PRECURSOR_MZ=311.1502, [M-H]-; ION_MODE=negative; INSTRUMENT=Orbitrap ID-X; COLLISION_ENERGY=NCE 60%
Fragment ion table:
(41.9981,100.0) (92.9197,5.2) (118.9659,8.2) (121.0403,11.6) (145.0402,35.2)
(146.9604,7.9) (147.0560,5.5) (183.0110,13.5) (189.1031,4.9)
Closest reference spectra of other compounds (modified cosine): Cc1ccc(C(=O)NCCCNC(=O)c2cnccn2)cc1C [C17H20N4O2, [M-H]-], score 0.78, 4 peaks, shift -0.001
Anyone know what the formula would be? C17H20N4O2
Top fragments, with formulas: 189.1031 C11H13N2O-, 147.0560 C8H7N2O-, 145.0402 C8H5N2O-, 121.0403 C6H5N2O-, 41.9981 CNO-
Present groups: amide; phenol; aniline nitrogen; benzene ring; pyridine
Identify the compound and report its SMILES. CCN(CC)c1ccc(C=NNC(=O)c2ccncc2)c(O)c1
